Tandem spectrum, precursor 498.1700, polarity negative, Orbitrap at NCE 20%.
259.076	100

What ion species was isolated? [M+HCOO]-. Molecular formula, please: C24H27N3O4S. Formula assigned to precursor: C25H28N3O6S-. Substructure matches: amide; lactam; sulfone; tertiary amine; benzene ring. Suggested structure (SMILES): O=C(NCCN1CCS(=O)(=O)CC1)C1CC(=O)N(c2ccc3c(c2)Cc2ccccc2-3)C1.
